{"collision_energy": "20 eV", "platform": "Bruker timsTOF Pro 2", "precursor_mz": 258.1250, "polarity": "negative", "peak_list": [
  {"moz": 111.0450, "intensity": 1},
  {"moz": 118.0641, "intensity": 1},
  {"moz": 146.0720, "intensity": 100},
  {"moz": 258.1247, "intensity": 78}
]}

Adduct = [M-H]-
Formula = C14H17N3O2
Smiles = Cc1n[nH]c2cc(NC(=O)C3(O)CCCC3)ccc12
Name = 1-hydroxy-N-(3-methyl-1H-indazol-6-yl)cyclopentane-1-carboxamide
